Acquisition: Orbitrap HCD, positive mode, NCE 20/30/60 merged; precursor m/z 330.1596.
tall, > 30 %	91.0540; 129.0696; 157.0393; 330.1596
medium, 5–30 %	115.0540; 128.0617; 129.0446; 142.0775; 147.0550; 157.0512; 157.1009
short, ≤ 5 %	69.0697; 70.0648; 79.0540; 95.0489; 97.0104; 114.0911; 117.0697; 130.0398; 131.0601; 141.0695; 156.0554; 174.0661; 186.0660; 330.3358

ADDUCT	[M+H]+
NEUTRAL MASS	329.1528
CANDIDATE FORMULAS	C21H19N3O (-1.5 ppm), C10H21F2N5O5 (+3.8 ppm), C12H27NO7S (+4.6 ppm); 20 CHNOPSFCl formulas within 5 ppm
FORMULA	C21H19N3O
NAME	6-{6-phenyl-2-azaspiro[3.3]heptane-2-carbonyl}quinoxaline
SMILES	O=C(c1ccc2nccnc2c1)N1CC2(CC(c3ccccc3)C2)C1
